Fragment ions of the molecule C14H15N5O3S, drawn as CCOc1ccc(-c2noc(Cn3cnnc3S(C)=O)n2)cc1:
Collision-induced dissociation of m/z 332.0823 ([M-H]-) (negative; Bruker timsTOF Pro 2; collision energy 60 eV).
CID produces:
big peaks (30-100%)	118.0304 114.9845 93.0215
mid-size peaks (5-30%)	187.0382 66.0111
small peaks (0-5%)	87.9744 187.0454 130.0058 102.0334 90.0334
